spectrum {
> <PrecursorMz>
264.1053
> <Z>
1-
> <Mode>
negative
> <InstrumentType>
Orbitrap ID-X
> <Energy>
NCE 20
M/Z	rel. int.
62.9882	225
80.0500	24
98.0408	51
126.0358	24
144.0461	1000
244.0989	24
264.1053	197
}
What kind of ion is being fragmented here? [M-H]-
Molecular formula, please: C11H17F2NO4
Substructure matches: carboxylic acid, carbamate, piperidine
In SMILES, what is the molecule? C1CC(F)(F)C(C(=O)O)CN1C(=O)OC(C)(C)C
